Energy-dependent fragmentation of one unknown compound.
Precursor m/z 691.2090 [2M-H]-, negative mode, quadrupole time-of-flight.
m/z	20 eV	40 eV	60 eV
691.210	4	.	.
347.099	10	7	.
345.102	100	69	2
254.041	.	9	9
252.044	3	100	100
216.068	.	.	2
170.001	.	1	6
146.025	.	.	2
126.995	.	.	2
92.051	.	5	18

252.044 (C12H11ClNO3-) becomes the base peak at high energy, while 345.102 (C18H18ClN2O3-) holds that role at low energy.
FRAGMENTS	345.102 C18H18ClN2O3-, 252.044 C12H11ClNO3-, 92.051 C6H6N-
FORMULA	C18H19ClN2O3
SMILES	O=C(c1cc(O)ccc1Cl)N1CCC(O)(Cc2ccncc2)CC1
